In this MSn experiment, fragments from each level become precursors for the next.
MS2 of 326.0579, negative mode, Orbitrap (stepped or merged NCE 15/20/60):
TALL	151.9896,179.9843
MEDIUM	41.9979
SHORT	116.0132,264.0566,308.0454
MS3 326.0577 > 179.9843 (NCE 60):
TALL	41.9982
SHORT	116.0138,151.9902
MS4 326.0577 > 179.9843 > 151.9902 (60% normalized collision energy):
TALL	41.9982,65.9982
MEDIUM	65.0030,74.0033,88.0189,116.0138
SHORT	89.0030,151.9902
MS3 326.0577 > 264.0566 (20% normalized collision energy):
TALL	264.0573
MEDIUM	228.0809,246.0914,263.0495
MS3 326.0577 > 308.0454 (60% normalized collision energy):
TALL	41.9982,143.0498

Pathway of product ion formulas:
C18H13ClNO3- -(CH2O3)-> C17H11ClN-
adduct	[M-H]-
formula	C18H14ClNO3
smiles	O=C1c2ccccc2CCC1C1(O)C(=O)Nc2ccc(Cl)cc21
name	5-chloro-3-hydroxy-3-(1-oxo-1,2,3,4-tetrahydro-2-naphthalenyl)-1,3-dihydro-2H-indol-2-one
